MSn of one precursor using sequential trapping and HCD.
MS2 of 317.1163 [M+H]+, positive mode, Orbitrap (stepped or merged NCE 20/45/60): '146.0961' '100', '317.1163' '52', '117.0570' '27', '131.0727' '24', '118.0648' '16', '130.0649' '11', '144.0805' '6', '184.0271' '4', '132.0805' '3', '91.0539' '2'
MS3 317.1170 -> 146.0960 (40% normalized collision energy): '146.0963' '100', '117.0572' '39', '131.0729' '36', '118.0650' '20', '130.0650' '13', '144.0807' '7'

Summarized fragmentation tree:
C16H18ClN4O+ -(C6H6ClN3O)-> C10H12N+
Q: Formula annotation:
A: C16H17ClN4O
Q: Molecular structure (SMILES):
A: NC(=O)c1cnc(N2CCC(c3ccccn3)CC2)c(Cl)c1
